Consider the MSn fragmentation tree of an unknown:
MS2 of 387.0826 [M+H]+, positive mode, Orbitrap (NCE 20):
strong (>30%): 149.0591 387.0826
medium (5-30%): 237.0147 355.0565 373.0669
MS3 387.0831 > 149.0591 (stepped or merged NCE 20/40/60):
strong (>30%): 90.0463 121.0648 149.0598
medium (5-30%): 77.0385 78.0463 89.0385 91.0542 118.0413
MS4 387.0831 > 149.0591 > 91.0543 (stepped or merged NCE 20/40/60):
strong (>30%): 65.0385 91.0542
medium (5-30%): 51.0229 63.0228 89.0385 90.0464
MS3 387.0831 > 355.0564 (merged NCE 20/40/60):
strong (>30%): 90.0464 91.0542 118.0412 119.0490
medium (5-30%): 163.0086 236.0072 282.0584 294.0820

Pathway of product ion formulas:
C19H19N2O3S2+ -(C10H10N2OS2)-> C9H9O2+ -(C2H2O2)-> C7H7+
C19H19N2O3S2+ -(CH4O)-> C18H15N2O2S2+
1. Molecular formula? C19H18N2O3S2
2. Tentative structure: COC(=O)c1ccc(CSc2nc3sc4c(c3c(=O)n2C)CCC4)cc1
